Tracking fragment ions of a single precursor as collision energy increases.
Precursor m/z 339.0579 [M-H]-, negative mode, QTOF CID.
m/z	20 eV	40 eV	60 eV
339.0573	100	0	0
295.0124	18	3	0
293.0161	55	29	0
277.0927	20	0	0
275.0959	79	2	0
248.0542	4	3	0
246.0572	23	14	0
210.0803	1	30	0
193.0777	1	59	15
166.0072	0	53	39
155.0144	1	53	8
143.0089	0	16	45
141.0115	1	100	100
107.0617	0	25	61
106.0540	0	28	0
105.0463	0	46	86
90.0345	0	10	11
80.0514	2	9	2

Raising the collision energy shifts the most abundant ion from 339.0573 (C15H16ClN2O3S-) to 141.0115 (C7H6ClO-).
Top-ranked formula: C15H17ClN2O3S. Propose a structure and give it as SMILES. n1cccc(C)c1NS(=O)(=O)c1cc(Cl)c(C)cc1OCC.
